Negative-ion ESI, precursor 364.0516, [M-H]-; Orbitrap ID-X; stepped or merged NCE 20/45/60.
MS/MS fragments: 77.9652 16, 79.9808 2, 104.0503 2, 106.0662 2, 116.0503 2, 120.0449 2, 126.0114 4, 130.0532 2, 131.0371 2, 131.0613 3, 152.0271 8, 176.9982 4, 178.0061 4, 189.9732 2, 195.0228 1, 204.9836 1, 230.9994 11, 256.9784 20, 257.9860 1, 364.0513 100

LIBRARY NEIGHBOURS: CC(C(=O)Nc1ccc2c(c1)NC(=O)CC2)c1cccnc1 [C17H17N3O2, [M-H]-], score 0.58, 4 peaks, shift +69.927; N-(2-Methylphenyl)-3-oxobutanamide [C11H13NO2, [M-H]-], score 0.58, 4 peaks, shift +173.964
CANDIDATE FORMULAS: C17H8F5N3O (+0.3 ppm), C9H19Cl2FN5O3P (+0.6 ppm), C12H6F3N9O2 (-2.1 ppm), C16H16ClN3O3S (-3.3 ppm), C13H19NO7S2 (-3.9 ppm); 62 CHNOPSFCl formulas within 5 ppm
FORMULA: C16H16ClN3O3S
PRECURSOR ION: C16H15ClN3O3S-
CLASS: Benzodiazines
SMILES: Cc1ccccc1N1C(=O)c2cc(S(N)(=O)=O)c(Cl)cc2NC1C
NAME: BIDD:GT0410
